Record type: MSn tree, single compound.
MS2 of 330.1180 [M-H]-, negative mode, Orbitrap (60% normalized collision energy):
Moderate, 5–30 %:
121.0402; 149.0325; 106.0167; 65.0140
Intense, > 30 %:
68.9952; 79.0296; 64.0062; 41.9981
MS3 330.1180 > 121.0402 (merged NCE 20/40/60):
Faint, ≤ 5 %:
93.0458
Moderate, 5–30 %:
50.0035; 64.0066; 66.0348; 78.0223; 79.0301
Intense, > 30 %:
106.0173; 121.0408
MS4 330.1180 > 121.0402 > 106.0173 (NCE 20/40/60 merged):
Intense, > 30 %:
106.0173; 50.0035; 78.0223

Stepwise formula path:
C13H15F3N5O2- -(C7H10F3N3O)-> C6H5N2O- -(CH3)-> C5H2N2O-
Formula: C13H16F3N5O2
Smiles: COC(C(=O)NCc1cc(C(F)(F)F)nn1C)c1cnn(C)c1
